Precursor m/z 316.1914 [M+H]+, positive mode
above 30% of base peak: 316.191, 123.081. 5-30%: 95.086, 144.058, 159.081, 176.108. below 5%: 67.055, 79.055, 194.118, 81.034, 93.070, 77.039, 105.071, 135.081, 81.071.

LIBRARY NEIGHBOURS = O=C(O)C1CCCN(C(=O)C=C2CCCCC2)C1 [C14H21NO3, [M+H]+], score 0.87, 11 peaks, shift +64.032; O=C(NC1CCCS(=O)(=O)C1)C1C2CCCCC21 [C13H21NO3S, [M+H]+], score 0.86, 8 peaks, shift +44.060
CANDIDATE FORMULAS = C12H25N7OS (0.0 ppm), C11H27ClFN5O2 (+1.2 ppm), C19H25NO3 (+2.2 ppm), C17H24F3NO (+9.9 ppm); 18 CHNOPSFCl formulas within 10 ppm
FORMULA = C19H25NO3
FRAGMENTS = 144.058 C10H8O+; 123.081 C8H11O+; 95.086 C7H11+
SMILES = C1(O)CC(c2cccc(OC)c2)N(C(=O)C=C2CCCCC2)C1
INSTRUMENT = Bruker timsTOF Pro 2
COLLISION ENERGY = 20/40/60 eV combined
CCS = 174.4
